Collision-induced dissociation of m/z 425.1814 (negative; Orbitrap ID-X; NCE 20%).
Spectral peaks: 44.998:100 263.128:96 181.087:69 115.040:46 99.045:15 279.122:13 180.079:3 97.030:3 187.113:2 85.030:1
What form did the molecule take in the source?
[M+HCOO]-
Suggest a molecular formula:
C20H28O7
Assign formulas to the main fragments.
263.128 C15H19O4-; 181.087 C10H13O3-; 44.998 CHO2-
From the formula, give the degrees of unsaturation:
7
Give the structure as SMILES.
C(C)=C(C)C(=O)OC1C=C(CO)C(=O)C(OC(=O)C(C)=CCO)C1C(C)C
Has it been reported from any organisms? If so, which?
Sphaeranthus confertifolius
